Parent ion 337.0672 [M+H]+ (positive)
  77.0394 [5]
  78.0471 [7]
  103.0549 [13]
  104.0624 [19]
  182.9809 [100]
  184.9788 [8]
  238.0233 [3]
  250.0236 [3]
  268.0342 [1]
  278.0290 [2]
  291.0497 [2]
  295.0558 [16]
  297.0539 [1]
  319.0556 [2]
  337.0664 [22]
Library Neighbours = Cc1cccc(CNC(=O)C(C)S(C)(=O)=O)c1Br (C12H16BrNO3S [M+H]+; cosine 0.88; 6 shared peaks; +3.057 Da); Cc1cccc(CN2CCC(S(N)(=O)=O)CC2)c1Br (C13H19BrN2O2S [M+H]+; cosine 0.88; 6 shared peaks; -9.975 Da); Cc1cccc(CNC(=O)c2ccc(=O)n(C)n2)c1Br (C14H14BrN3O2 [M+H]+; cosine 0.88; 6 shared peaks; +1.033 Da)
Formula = C14H17BrN4O
Fragments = 295.0558 C12H16BrN4+, 182.9809 C8H8Br+, 104.0624 C8H8+, 103.0549 C8H7+, 77.0394 C6H5+
Diagnostic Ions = 77.0394 = phenyl
Smiles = CC(=O)NCCc1cn(Cc2cccc(C)c2Br)nn1
Instrument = Bruker timsTOF Pro 2
Collision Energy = 20/40/60 eV combined
